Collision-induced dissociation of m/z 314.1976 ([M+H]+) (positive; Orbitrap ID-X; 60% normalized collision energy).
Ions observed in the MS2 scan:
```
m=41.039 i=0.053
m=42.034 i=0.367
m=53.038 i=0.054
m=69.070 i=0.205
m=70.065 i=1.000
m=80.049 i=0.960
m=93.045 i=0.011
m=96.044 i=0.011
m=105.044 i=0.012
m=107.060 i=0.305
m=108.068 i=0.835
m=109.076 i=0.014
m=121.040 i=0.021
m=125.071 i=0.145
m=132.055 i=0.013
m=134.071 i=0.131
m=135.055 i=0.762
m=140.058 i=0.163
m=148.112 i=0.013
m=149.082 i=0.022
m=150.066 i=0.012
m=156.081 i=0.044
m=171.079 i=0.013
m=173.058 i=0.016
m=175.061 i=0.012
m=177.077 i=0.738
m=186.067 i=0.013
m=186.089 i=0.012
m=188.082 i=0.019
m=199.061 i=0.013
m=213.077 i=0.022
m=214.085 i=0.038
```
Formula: C17H23N5O
Smiles: CN(c1cc(-c2nc(C3(N)CCC3)no2)ccn1)C1CCCC1
